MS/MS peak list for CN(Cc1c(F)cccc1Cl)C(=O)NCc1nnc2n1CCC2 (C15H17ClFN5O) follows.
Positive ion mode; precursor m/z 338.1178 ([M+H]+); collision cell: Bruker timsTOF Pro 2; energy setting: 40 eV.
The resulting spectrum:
strong (>30%): 122.0716 [C6H8N3+] 143.0063 [C7H5ClF+] 165.0778 [C7H9N4O+]
weak (<5%): 174.0487 [C8H10ClFN+]
Collision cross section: 175.1
